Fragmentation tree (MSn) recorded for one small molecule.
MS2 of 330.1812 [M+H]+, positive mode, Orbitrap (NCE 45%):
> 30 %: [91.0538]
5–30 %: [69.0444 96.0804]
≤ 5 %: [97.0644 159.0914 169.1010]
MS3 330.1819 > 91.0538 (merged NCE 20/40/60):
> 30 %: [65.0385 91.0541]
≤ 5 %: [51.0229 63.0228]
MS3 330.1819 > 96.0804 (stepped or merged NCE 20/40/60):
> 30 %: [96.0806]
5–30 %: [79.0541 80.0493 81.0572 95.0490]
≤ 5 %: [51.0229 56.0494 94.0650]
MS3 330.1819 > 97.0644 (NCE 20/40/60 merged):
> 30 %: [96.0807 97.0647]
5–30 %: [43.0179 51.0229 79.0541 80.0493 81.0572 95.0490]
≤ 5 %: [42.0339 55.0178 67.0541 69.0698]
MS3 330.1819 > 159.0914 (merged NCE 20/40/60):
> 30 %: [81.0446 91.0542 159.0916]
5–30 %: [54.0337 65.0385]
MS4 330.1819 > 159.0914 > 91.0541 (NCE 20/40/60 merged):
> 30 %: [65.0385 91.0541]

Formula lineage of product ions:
C18H24N3O3+ -(C11H17N3O3)-> C7H7+
C18H24N3O3+ -(C12H14N2O3)-> C6H10N+
C18H24N3O3+ -(C12H15N3O2)-> C6H9O+
Give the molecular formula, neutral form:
C18H23N3O3
SMILES:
O=C(COCc1ccccc1)NC1CC(Cn2ccnc2)CC1O
